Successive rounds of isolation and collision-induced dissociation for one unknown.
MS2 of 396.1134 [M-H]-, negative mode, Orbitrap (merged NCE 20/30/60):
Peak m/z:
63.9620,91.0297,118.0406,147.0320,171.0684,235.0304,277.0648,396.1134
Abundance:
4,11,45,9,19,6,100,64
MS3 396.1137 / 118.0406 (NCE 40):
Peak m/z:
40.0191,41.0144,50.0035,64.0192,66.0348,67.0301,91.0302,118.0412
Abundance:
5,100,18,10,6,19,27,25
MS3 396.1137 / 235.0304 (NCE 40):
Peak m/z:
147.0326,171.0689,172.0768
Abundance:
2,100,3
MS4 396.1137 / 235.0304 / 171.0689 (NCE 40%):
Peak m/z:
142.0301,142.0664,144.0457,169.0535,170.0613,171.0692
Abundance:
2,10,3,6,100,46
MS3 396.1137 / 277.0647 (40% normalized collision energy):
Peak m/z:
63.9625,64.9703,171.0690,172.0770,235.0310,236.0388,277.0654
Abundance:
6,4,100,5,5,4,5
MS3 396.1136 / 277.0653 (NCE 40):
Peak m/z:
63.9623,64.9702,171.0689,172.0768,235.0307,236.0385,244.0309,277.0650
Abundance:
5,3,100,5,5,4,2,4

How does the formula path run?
C19H18N5O3S-, minus C13H14N2O3S gives C6H4N3-
C19H18N5O3S-, minus C6H5N3 gives C13H13N2O3S-
C19H18N5O3S-, minus C6H5N3 gives C13H13N2O3S-
Question: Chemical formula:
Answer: C19H19N5O3S
Question: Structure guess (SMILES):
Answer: c1c(S(=O)(=O)NC(C)c2nnc3ccccn23)cc2c3c1CC(=O)N3CCC2
